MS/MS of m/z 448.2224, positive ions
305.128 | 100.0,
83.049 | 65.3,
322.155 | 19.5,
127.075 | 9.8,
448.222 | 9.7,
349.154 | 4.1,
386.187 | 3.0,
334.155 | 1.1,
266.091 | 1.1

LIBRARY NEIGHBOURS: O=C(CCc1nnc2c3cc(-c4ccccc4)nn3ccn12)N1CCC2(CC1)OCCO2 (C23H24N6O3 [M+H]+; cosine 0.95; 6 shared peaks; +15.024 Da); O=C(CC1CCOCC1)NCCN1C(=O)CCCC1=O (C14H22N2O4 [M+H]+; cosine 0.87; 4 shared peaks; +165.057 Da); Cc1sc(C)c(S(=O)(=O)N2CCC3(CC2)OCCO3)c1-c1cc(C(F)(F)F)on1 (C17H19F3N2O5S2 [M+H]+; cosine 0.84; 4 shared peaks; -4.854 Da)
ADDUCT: [M+H]+
CANDIDATE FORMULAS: C22H33F3NO3P (+0.2 ppm), C26H29N3O4 (-1.5 ppm), C17H38ClN3O6S (-4.2 ppm); 68 CHNOPSFCl formulas within 5 ppm
FORMULA: C26H29N3O4
FRAGMENTS: 322.155 C19H20N3O2+, 305.128 C19H17N2O2+, 83.049 C5H7O+
CLASS: Organoheterocyclic compounds > Piperidines
NAME: 3-(4-{1,4-DIOXA-8-AZASPIRO[4.5]DECANE-8-CARBONYL}PHENYL)-1-(2-METHYLPROPYL)-1,2-DIHYDROQUINOXALIN-2-ONE
SMILES: c1(=O)c(-c2ccc(C(=O)N3CCC4(CC3)OCCO4)cc2)nc2ccccc2n1CC(C)C
INSTRUMENT: Orbitrap ID-X
COLLISION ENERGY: NCE 30
